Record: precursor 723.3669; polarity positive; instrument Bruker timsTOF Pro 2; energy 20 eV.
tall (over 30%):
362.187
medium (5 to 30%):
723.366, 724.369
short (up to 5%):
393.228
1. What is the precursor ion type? [2M+H]+
2. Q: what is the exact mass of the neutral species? 361.1790
3. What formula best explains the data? C22H23N3O2
4. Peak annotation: 362.187 C22H24N3O2+
